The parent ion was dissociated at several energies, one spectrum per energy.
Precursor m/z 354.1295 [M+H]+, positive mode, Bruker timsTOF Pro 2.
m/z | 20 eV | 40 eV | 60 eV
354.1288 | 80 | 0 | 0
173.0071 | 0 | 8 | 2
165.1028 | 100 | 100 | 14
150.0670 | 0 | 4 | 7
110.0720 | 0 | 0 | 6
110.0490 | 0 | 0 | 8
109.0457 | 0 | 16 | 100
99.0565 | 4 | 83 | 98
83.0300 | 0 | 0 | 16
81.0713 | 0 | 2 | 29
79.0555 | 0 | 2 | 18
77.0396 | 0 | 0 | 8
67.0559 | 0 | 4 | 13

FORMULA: C16H20FN3O3S
SMILES: Cc1nnc(CC2CCC(NS(=O)(=O)c3ccc(C)c(F)c3)C2)o1
